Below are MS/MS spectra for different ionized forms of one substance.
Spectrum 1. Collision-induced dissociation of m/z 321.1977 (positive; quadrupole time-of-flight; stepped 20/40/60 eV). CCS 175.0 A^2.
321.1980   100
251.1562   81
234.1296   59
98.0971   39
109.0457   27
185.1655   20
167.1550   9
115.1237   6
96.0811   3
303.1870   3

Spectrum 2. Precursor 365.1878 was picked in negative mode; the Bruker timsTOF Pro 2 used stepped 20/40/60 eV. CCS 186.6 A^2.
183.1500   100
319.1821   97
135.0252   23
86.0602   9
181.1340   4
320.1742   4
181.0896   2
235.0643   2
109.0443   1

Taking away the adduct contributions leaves 320.1904 from 321.1977 as [M+H]+; 320.1896 from 365.1878 as [M+HCOO]-.
1. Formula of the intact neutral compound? C18H25FN2O2
2. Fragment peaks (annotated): from the [M+H]+ precursor, 251.1562 C14H20FN2O+, 234.1296 C14H17FNO+, 185.1655 C10H21N2O+, 109.0457 C7H6F+, 98.0971 C6H12N+
3. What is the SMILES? CC(C)C(=O)NCC1CCCN(C(=O)Cc2cccc(F)c2)C1
